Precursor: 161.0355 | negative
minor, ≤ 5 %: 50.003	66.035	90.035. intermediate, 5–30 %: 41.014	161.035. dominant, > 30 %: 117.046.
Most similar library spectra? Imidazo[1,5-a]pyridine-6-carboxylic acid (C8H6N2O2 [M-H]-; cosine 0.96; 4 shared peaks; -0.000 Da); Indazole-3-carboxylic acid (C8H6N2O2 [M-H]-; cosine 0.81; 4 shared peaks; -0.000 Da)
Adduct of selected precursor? [M-H]-
Elemental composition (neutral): C8H6N2O2
Which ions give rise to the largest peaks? 117.046 C7H5N2-
Structure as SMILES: c12ccc(C(=O)O)cc1[nH]nc2
What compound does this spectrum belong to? 1H-Indazole-6-carboxylic acid
Which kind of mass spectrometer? Orbitrap ID-X, MSn scans merged into one pseudo-MS2
CE: merged NCE 20/30/40/60
